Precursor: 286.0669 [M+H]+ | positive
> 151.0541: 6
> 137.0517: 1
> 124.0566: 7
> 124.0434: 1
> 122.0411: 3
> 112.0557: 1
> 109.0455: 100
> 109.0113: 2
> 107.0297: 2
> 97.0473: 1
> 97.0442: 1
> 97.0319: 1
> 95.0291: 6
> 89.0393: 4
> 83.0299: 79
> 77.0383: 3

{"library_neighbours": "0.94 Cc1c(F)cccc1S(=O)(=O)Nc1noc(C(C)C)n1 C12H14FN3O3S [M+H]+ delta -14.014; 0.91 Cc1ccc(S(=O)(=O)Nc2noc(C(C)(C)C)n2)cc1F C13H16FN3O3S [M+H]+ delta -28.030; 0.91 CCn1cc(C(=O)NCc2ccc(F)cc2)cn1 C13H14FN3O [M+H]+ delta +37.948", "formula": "C11H12FN3O3S", "fragments": "109.0455 C7H6F+; 95.0291 C6H4F+", "smiles": "CCc1nc(NS(=O)(=O)c2cccc(F)c2C)no1", "name": "N-(5-ethyl-1,2,4-oxadiazol-3-yl)-3-fluoro-2-methylbenzene-1-sulfonamide", "instrument": "Bruker timsTOF Pro 2", "collision_energy": "60 eV"}
